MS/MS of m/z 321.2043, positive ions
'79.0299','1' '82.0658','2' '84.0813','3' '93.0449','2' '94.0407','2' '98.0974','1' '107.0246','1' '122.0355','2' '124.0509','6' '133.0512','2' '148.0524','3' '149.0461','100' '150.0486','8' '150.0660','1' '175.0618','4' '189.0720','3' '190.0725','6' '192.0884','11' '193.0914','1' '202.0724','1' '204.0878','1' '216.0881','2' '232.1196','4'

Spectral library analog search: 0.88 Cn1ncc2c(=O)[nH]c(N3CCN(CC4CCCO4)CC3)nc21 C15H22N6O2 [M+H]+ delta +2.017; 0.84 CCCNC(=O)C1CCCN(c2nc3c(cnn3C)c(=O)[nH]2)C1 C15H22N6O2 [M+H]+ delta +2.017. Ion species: [M+H]+. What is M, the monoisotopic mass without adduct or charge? 320.1961. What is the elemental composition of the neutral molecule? C15H24N6O2. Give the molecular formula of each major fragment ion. 232.1196 C11H14N5O+; 192.0884 C8H10N5O+; 190.0725 C8H8N5O+; 175.0618 C8H7N4O+; 149.0461 C6H5N4O+; 84.0813 C5H10N+. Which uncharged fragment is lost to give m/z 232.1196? C4H11NO. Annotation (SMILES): CC1CN(CC(C)(C)O)CCN1c1nc2c(cnn2C)c(=O)[nH]1. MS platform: Bruker timsTOF Pro 2. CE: 60 eV.
